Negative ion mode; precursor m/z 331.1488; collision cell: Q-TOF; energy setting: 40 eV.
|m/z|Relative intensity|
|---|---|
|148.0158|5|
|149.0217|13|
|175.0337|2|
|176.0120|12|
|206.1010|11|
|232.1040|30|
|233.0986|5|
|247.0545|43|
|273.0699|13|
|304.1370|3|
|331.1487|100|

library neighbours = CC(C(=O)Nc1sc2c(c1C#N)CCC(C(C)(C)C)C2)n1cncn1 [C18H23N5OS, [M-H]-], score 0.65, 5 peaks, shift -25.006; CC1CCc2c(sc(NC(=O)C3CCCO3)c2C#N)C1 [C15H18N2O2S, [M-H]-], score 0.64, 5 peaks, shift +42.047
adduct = [M-H]-
formula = C18H24N2O2S
precursor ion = C18H23N2O2S-
fragments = 273.0699 C14H13N2O2S-; 247.0545 C12H11N2O2S-; 232.1040 C13H16N2S-; 206.1010 C12H16NS-
smiles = CC(C)(C)C1CCc2c(sc(NC(=O)C3CCOC3)c2C#N)C1
name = N-(6-tert-butyl-3-cyano-4,5,6,7-tetrahydro-1-benzothiophen-2-yl)oxolane-3-carboxamide
